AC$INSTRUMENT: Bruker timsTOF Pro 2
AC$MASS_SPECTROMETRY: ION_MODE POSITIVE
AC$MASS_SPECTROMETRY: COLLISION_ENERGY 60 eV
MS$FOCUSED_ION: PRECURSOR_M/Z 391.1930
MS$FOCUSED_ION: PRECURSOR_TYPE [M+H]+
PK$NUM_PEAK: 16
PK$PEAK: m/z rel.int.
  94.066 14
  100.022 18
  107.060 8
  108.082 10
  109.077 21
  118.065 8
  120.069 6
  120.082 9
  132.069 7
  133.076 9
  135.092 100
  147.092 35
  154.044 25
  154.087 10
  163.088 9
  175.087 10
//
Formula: C18H26N6O2S
Smiles: COCCN1C(=O)CC(CNc2nc(C3CC3)ns2)C1c1cnn(C)c1C
